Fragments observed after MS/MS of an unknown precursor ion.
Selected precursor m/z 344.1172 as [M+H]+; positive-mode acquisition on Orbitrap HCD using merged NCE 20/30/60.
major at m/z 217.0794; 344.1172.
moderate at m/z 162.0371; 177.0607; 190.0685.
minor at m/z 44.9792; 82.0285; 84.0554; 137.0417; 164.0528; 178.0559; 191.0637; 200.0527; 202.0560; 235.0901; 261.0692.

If [M+H]+ is correct, the neutral compound is 344.1172 - 1.0073 = 343.1099 Da.
32 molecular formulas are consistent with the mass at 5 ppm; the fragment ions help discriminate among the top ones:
C16H17N5O2S -1.1 ppm, 100%
C10H16F3N5O5 -1.3 ppm, 84%
C8H19ClFN9OS -1.9 ppm, 100%
C11H17F4N5OS +2.7 ppm, 81%
C13H18FN5O3S -4.4 ppm, 100%
Fragment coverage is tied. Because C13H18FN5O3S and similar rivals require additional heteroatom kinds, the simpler C16H17N5O2S is chosen (-1.1 ppm; RDBE 11).
Fragment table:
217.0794 C12H13N2S+, loss of C4H5N3O2
191.0637 C10H11N2S+, loss of C6H7N3O2
190.0685 C11H12NS+, loss of C5H6N4O2
178.0559 C9H10N2S+, loss of C7H8N3O2
164.0528 C9H10NS+, loss of C7H8N4O2
162.0371 C9H8NS+, loss of C7H10N4O2
82.0285 C4H4NO+, loss of C12H14N4OS
Give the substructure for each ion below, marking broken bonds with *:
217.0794 *C1CN(c2nc3c(C)ccc(C)c3s2)C1
178.0559 *N(*)c1nc2c(C)ccc(C)c2s1
164.0528 *c1nc2c(C)ccc(C)c2s1
162.0371 *c1nc2c(C)ccc(C)c2s1
This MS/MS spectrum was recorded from Cc1ccc(C)c2sc(N3CC(OC(=O)c4cn(C)nn4)C3)nc12, which has the formula C16H17N5O2S.
